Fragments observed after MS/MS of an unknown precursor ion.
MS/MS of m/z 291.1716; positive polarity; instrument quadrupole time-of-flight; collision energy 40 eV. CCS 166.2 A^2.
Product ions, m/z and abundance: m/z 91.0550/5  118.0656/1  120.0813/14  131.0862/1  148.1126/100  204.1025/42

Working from [M+H]+: M = 291.1716 - 1.0073 = 290.1643 Da.
Against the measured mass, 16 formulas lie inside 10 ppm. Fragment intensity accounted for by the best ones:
C14H19FN6 -4.1 ppm, 74%
C16H22N2O3 +4.4 ppm, 100%
C10H23N6O2P +8.0 ppm, 99%
C9H19FN8O2 +9.7 ppm, 99%
Fragment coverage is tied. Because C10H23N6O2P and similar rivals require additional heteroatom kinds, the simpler C16H22N2O3 is chosen (+4.4 ppm; RDBE 7).
Main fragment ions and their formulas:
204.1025 C12H14NO2+, loss of C4H9NO
148.1126 C10H14N+, loss of C6H9NO3
120.0813 C8H10N+, loss of C8H13NO3
91.0550 C7H7+, loss of C9H16N2O3; benzyl/tropylium
Portions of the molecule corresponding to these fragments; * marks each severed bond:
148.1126 *C(c1ccccc1)N(C)CC
120.0813 *C(c1ccccc1)N(*)C
91.0550 *C(*)c1ccccc1
The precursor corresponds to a C16H22N2O3 species with structure C(=O)(C(c1ccccc1)N(C)CC)N1CCC(C(=O)O)C1.
